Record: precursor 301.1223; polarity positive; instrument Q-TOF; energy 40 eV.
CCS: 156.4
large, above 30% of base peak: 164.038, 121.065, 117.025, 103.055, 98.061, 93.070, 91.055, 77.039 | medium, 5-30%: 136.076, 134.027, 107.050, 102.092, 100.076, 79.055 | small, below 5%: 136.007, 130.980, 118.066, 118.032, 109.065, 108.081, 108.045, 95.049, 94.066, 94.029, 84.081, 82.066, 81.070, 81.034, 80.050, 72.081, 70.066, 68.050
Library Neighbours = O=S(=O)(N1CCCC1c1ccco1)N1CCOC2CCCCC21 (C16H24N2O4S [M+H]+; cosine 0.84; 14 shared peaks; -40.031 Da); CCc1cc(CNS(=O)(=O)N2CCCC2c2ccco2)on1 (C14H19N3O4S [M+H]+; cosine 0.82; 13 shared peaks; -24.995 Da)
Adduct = [M+H]+
Formula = C13H20N2O4S
Smiles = CC1CN(S(=O)(=O)N2CCCC2c2ccco2)CCO1
